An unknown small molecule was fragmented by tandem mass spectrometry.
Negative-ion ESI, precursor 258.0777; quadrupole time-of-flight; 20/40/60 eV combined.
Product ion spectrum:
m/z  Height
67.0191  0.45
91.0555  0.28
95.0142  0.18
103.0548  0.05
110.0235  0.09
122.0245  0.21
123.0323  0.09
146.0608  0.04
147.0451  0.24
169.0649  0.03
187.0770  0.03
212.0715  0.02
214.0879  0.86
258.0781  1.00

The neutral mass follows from [M-H]- as 258.0777 + 1.0073 = 259.0850 Da.
Within 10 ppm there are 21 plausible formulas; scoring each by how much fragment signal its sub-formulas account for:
C14H13NO4 +2.0 ppm, 100%
C11H14FNO5 -2.4 ppm, 100%
C9H14ClN5O2 +5.3 ppm, 100%
C8H14N5O3P +6.0 ppm, 100%
Tie-break: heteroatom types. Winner C14H13NO4 (+2.0 ppm, RDBE 9); runner-up C11H14FNO5 needs more element kinds.
Formulas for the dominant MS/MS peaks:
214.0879 C13H12NO2-, loss of carbon dioxide (CO2)
147.0451 C9H7O2-, loss of C5H5NO2
122.0245 C6H4NO2-, loss of C8H8O2
91.0555 C7H7-, loss of C7H5NO4
67.0191 C4H3O-, loss of C10H9NO3
Cleaved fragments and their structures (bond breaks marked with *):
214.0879 *C(Cc1ccccc1)NC(=O)c1ccco1
147.0451 *C(Cc1ccccc1)C(=O)O
122.0245 *C(*)NC(=O)c1ccco1
91.0555 *Cc1ccccc1
We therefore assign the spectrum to O=C(NC(Cc1ccccc1)C(=O)O)c1ccco1, a compound of formula C14H13NO4.
Isomers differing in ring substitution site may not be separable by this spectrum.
